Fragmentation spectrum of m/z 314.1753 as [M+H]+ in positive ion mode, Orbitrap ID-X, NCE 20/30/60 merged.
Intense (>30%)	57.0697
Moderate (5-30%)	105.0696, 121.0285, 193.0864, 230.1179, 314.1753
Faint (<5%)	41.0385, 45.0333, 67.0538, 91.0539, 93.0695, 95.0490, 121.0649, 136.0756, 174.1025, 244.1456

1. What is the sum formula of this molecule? C19H23NO3
2. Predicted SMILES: CC(C)(C)C(=O)Nc1ccccc1OCCOc1ccccc1
